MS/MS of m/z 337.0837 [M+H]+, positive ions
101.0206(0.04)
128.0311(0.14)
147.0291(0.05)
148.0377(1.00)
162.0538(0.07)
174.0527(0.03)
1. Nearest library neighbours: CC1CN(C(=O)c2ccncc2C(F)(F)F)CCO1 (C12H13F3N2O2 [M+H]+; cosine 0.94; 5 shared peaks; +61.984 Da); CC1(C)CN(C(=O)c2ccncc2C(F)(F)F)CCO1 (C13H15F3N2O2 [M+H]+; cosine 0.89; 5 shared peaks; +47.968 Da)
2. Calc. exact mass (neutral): 336.0755
3. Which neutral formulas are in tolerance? C9H21ClN2O7S (+1.9 ppm), C16H9FN6O2 (-2.0 ppm), C13H15F3N2O3S (+2.6 ppm), C8H11ClF2N10O (-2.9 ppm), C16H12N6OS (-8.6 ppm); 106 CHNOPSFCl formulas within 10 ppm
4. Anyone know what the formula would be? C13H15F3N2O3S
5. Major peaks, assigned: 148.0377 C6H5F3N+; 128.0311 C6H4F2N+
6. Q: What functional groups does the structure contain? amide, sulfone, pyridine, trifluoromethyl
7. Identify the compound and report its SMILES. CC1CN(C(=O)c2ccncc2C(F)(F)F)CCS(=O)(=O)C1
8. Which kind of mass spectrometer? Bruker timsTOF Pro 2
9. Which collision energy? 60 eV
10. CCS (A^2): 170.8
